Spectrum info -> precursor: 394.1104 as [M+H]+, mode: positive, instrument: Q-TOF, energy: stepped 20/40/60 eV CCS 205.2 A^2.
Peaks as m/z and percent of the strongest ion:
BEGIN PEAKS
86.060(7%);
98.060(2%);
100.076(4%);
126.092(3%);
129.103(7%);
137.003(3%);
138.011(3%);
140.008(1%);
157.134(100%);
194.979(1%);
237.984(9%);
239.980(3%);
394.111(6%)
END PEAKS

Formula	C17H20ClN5O2S
Smiles	CN(C(=O)Nc1nnc(-c2cccc(Cl)c2)s1)C1CCN2CCOC1C2
